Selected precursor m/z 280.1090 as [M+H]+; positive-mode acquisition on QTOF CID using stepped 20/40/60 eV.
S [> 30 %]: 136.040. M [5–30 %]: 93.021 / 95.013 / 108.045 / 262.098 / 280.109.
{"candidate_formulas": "C15H18ClNO2 (-3.2 ppm), C16H13N3O2 (+3.4 ppm), C8H18ClN7S (-5.6 ppm), C11H19FNO4P (-6.6 ppm), C12H19ClFNO3 (-7.3 ppm); 25 CHNOPSFCl formulas within 10 ppm", "formula": "C16H13N3O2", "fragments": "262.098 C16H12N3O+; 136.040 C7H6NO2+; 108.045 C6H6NO+", "neutral_losses": "H2O (water) to 262.098", "smiles": "COc1ccc(C(=O)Nc2cccc3cccnc23)cn1"}
